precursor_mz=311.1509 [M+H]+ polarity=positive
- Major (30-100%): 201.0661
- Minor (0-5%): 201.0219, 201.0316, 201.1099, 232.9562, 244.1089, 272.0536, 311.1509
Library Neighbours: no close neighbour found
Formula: C17H18N4O2
Fragments: 201.0661 C11H9N2O2+
Rdbe: 11
Name: 3-(4-methoxyphenyl)-N-[2-(1H-pyrrol-1-yl)ethyl]-1H-pyrazole-4-carboxamide
Smiles: COc1ccc(-c2[nH]ncc2C(=O)NCCn2cccc2)cc1
Instrument: Orbitrap ID-X
Collision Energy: NCE 15
